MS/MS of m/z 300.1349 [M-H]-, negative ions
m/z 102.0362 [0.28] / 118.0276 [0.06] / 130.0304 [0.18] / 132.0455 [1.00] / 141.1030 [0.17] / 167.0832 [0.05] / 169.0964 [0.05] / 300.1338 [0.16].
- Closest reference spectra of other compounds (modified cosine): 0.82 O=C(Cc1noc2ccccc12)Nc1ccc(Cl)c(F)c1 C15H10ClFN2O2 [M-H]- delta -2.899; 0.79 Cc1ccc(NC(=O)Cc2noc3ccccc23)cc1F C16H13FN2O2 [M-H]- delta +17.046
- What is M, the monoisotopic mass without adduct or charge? 301.1426
- Formula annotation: C16H19N3O3
- What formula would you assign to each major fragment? 132.0455 C8H6NO-, 130.0304 C8H4NO-, 102.0362 C7H4N-
- What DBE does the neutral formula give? 9
- Report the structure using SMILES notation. CC1CCC(C(N)=O)CN1C(=O)COc1ccc(C#N)cc1
- Instrument: Bruker timsTOF Pro 2
- CE: 20 eV
- Collision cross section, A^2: 171.0
